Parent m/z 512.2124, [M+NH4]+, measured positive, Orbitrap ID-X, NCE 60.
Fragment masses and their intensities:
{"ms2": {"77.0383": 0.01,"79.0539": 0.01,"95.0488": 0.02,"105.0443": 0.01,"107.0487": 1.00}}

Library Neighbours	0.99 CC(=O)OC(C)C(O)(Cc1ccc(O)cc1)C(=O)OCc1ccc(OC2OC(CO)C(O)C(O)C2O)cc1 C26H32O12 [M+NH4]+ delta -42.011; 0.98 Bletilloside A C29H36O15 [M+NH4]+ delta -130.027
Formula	C24H30O11
Fragments	107.0487 C7H7O+
Class	Organooxygen compounds / Carbohydrates and carbohydrate conjugates
Name	challenge-204
Smiles	c1cc(CC(O)(C(=O)OCc2ccc(OC3OC(CO)C(O)C(O)C3O)cc2)C(C)O)ccc1O
